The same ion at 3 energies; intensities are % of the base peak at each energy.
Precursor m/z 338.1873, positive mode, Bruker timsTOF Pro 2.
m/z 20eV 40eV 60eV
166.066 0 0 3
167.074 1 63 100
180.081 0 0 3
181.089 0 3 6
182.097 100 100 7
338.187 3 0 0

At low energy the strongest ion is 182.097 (C13H12N+), but at high energy 167.074 (C12H9N+) outgrows it.
Question: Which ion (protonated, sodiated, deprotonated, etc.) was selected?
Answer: [M+H]+
Question: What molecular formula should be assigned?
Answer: C20H23N3O2
Question: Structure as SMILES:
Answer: CC(=O)N1CC(C(=O)N(C)C(c2ccc(C)cc2)c2ccccn2)C1
